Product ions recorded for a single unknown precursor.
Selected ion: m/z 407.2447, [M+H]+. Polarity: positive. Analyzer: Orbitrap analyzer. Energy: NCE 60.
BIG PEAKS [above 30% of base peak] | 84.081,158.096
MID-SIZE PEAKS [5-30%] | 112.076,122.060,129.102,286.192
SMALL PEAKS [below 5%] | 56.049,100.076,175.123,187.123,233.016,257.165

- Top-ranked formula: C24H30N4O2
- Name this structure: 1-(3,5-DIMETHYL-1H-PYRROLE-2-CARBONYL)-N-[2-(5-METHYL-1H-INDOL-3-YL)ETHYL]PIPERIDINE-3-CARBOXAMIDE
- 2D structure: c1(C)cc(C)c(C(=O)N2CCCC(C(=O)NCCc3c[nH]c4ccc(C)cc34)C2)[nH]1
